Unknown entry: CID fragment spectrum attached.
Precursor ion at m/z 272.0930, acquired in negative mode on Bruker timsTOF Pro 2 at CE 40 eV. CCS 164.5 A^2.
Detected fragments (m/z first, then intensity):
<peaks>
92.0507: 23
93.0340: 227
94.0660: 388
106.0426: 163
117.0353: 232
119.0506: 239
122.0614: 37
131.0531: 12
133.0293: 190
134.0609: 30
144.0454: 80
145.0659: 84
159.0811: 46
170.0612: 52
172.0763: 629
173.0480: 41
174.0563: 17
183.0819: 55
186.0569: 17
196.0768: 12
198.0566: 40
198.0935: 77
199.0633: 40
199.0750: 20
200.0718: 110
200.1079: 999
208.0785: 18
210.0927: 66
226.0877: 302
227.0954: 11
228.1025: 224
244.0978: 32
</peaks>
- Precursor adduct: [M-H]-
- Uncharged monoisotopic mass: 273.1001
- Ion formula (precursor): C15H14NO4-
- Fragmentation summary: 226.0877 C14H12NO2-; 200.1079 C13H14NO-; 172.0763 C11H10NO-; 119.0506 C8H7O-; 94.0660 C6H8N-
- Interpret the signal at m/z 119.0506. C8H7O-
- Neutral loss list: CH2O2 (formic acid (or H2O + CO)) to 226.0877
- Best-fit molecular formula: C15H15NO4
- double_bond_equivalents: 9
- Substructures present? carboxylic acid; amide; benzene ring; piperidine; furan
- Structure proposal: O=C(O)C1CCCCN1C(=O)c1coc2ccccc12
